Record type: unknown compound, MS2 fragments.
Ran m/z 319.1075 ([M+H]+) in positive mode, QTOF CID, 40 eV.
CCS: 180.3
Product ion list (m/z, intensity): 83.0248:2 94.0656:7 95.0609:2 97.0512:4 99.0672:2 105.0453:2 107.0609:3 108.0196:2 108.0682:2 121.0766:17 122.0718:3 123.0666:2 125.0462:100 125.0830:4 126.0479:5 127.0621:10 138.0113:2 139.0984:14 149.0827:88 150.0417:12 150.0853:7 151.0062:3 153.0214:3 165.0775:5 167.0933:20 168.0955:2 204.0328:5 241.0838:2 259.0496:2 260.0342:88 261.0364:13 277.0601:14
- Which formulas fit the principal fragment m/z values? 277.0601 C11H10ClN6O+; 260.0342 C11H7ClN5O+; 139.0984 C6H11N4+
- formula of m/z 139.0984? C6H11N4+
- Proposed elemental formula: C14H15ClN6O
- Structure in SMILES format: CC(C)Nc1n[nH]c(N)c1-c1nc(-c2ccc(Cl)cc2)no1
